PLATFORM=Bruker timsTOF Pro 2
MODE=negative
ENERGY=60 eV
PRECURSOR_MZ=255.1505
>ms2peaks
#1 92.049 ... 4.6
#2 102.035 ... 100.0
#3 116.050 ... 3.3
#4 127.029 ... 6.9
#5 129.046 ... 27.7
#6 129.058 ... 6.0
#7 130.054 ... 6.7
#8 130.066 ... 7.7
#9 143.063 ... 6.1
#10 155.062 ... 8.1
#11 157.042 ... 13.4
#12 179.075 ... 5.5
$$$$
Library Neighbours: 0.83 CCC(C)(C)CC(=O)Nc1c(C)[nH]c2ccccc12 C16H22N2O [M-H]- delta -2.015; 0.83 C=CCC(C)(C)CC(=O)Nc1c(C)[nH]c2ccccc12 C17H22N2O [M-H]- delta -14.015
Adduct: [M-H]-
Neutral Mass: 256.1576
Candidate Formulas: C8H22ClFN6 (-0.3 ppm), C16H20N2O (+0.8 ppm), C11H20F4N2 (+5.9 ppm), C9H17FN8 (+6.9 ppm), C10H22F2N2O3 (-8.1 ppm); 10 CHNOPSFCl formulas within 10 ppm
Formula: C16H20N2O
Precursor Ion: C16H19N2O-
Fragments: 157.042 C9H5N2O-; 155.062 C10H7N2-; 143.063 C9H7N2-; 130.066 C9H8N-; 130.054 C8H6N2-; 129.058 C9H7N-; 129.046 C8H5N2-; 127.029 C8H3N2-
Groups: amide; benzene ring; indole
Smiles: Cc1[nH]c2ccccc2c1NC(=O)CCC1(C)CC1
